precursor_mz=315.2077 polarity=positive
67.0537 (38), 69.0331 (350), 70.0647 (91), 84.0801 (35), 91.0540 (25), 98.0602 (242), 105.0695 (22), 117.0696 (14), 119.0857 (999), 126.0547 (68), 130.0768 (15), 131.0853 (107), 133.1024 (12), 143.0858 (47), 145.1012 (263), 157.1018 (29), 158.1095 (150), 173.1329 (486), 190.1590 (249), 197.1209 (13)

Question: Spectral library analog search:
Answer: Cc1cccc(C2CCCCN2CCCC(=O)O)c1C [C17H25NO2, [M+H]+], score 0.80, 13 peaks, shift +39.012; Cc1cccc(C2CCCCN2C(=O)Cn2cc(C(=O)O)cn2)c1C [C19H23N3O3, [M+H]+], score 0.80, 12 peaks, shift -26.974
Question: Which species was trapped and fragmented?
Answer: [M+H]+
Question: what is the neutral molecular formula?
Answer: C19H26N2O2
Question: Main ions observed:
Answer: 190.1590 C13H20N+, 173.1329 C13H17+, 158.1095 C12H14+, 145.1012 C11H13+, 131.0853 C10H11+, 119.0857 C9H11+, 98.0602 C5H8NO+, 69.0331 C4H5O+
Question: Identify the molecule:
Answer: N-{2-[2-(2,3-dimethylphenyl)piperidin-1-yl]-2-oxoethyl}cyclopropanecarboxamide
Question: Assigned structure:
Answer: Cc1cccc(C2CCCCN2C(=O)CNC(=O)C2CC2)c1C
Question: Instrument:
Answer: Bruker timsTOF Pro 2
Question: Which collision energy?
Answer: 40 eV
Question: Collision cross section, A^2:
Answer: 175.3
